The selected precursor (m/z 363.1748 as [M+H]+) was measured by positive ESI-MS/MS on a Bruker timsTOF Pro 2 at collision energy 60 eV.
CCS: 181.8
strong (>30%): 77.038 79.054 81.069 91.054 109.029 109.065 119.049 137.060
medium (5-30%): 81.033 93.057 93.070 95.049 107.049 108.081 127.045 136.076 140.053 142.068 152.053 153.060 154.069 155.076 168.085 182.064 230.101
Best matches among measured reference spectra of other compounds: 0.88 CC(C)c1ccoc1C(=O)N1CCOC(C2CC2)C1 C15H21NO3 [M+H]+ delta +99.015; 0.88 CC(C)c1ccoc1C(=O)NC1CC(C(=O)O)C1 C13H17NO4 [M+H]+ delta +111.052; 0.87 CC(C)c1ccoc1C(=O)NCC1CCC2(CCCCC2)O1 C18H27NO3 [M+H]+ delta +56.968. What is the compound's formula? C19H26N2O3S. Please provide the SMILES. CC(C)c1ccoc1C(=O)N1CCOC(c2nc(C(C)(C)C)cs2)C1.
